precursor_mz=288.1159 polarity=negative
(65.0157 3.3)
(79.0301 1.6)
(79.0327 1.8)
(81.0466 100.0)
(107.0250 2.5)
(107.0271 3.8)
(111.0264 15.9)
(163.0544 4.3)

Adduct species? [M-H]-. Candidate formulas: C17H20ClNO (-0.6 ppm), C9H22Cl2FN5 (-1.6 ppm), C15H16FN3O2 (+1.8 ppm), C14H21ClFNO2 (-4.5 ppm); 26 CHNOPSFCl formulas within 10 ppm. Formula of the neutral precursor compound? C15H16FN3O2. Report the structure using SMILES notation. O=C(Cc1ccn[nH]1)NC1CCCOc2cc(F)ccc21. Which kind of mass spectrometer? Bruker timsTOF Pro 2. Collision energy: 40 eV. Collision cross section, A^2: 166.1.
